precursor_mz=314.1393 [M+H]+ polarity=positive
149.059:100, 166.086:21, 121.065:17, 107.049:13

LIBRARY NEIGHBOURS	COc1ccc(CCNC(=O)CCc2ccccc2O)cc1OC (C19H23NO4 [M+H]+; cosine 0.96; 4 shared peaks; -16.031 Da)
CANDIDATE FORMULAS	C13H22F3NO2S (-1.0 ppm), C15H20FNO5 (-1.7 ppm), C18H19NO4 (+2.0 ppm), C8H17F2N7O4 (+3.2 ppm), C16H24FNS2 (-4.5 ppm); 16 CHNOPSFCl formulas within 5 ppm
FORMULA	C18H19NO4
SMILES	c1ccc(CCO)c(C(=O)NCCc2ccc3c(c2)OCO3)c1
INSTRUMENT	Orbitrap ID-X
COLLISION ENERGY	NCE 30%
